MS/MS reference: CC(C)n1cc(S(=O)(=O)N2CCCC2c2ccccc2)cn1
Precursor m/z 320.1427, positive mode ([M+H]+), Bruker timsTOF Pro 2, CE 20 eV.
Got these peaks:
| ProductMz | height |
| --- | --- |
| 91.0547 | 0.03 |
| 130.9918 | 0.03 |
| 131.0863 | 0.76 |
| 146.0974 | 0.03 |
| 160.0183 | 0.04 |
| 173.0387 | 0.18 |
| 190.0656 | 0.03 |
| 200.0499 | 0.41 |
| 202.0653 | 0.06 |
| 242.0965 | 0.04 |
| 278.0969 | 0.36 |
| 320.1435 | 1.00 |
CCS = 171.0
